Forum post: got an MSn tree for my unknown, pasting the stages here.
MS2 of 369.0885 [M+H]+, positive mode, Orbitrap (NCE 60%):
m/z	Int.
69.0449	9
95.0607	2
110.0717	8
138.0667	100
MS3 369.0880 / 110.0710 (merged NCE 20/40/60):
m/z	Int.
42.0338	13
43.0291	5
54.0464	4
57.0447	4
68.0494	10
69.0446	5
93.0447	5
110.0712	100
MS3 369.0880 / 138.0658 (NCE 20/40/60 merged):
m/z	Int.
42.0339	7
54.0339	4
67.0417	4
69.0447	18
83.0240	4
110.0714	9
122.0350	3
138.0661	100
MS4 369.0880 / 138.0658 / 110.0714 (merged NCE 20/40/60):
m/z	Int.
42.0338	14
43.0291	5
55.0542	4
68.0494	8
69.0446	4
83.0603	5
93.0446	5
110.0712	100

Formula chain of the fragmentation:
C16H19Cl2N4O2+, minus C11H11Cl2NO2 gives C5H8N3+
C16H19Cl2N4O2+, minus C10H11Cl2NO gives C6H8N3O+, minus CO gives C5H8N3+
Formula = C16H18Cl2N4O2
Smiles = Cc1cc(NC(=O)N2CCOC(c3ccc(Cl)c(Cl)c3)C2)n(C)n1
